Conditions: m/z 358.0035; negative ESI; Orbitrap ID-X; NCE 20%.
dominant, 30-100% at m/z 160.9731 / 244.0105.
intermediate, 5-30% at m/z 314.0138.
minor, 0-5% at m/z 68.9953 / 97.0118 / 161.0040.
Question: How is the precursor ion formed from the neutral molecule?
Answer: [M-H]-
Question: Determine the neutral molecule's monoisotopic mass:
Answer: 359.0109
Question: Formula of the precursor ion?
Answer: C11H11F3NO5S2-
Question: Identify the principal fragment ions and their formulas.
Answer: 314.0138 C10H11F3NO3S2-; 244.0105 C9H10NO3S2-; 160.9731 C5H5O2S2-
Question: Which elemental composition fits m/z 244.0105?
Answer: C9H10NO3S2-
Question: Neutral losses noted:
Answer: CO2 (carbon dioxide) to 314.0138
Question: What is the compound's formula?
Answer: C11H12F3NO5S2
Question: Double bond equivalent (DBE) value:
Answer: 5
Question: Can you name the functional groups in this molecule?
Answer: carboxylic acid, alcohol, sulfonamide, pyrrolidine, thiophene, trifluoromethyl
Question: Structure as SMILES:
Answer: Cc1csc(C(=O)O)c1S(=O)(=O)N1CCC(O)(C(F)(F)F)C1
